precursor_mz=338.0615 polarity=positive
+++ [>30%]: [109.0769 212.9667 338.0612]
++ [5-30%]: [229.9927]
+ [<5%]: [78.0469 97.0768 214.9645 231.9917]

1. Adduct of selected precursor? [M+H]+
2. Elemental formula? C13H16BrN5O
3. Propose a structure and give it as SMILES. Cc1nc(CNC(=O)c2[nH]nc(C3CC3)c2Br)[nH]c1C
4. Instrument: Bruker timsTOF Pro 2
5. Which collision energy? stepped 20/40/60 eV
6. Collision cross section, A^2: 174.0
